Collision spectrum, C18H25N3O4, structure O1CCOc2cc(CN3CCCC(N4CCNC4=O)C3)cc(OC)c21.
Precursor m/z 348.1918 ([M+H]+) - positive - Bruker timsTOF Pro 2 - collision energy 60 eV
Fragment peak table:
# +++ over 30%
77.0388 [C6H5+],153.0552 [C8H9O3+],179.0710 [C10H11O3+]
# ++ 5 to 30%
79.0541 [C6H7+],91.0542 [C7H7+],92.0256,108.0572 [C5H6N3+],120.0210,136.0520,138.0314,151.0760 [C9H11O2+],161.0600 [C10H9O2+]
CCS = 183.2
